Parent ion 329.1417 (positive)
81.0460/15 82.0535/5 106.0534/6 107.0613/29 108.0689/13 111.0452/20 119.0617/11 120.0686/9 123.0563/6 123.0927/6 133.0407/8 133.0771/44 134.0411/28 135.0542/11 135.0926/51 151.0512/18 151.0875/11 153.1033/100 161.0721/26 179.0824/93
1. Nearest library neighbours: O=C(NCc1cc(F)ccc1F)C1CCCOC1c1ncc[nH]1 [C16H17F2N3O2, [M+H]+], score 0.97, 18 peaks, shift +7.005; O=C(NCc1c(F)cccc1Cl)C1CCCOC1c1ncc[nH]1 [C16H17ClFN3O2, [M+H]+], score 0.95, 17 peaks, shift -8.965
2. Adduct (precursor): [M+H]+
3. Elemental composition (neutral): C17H17FN4O2
4. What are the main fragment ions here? 179.0824 C9H11N2O2+; 151.0512 C7H7N2O2+; 135.0542 C7H7N2O+; 134.0411 C8H5FN+; 120.0686 C7H8N2+; 111.0452 C6H7O2+; 82.0535 C4H6N2+
5. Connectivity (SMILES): N#Cc1ccc(CNC(=O)C2CCCOC2c2ncc[nH]2)cc1F
6. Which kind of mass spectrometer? Bruker timsTOF Pro 2
7. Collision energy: 40 eV
8. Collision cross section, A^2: 180.2
